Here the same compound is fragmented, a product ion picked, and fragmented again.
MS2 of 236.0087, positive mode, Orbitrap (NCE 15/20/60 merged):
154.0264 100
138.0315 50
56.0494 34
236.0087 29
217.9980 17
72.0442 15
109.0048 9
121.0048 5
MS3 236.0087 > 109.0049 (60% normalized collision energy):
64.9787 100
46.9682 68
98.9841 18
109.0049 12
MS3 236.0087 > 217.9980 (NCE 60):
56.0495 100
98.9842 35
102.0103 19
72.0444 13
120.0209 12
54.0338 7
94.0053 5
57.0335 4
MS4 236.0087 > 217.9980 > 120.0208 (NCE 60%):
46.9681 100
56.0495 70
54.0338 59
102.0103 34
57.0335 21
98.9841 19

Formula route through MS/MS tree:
C3H12NO7P2+ -(CH6NO4P)-> C2H6O3P+
C3H12NO7P2+ -(H2O)-> C3H10NO6P2+ -(H3O4P)-> C3H7NO2P+
Q: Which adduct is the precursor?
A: [M+H]+
Q: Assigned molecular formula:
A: C3H11NO7P2
Q: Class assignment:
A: Bisphosphonates
Q: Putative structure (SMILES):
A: NCCC(O)(P(=O)(O)O)P(=O)(O)O
Q: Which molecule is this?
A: Pamidronic acid
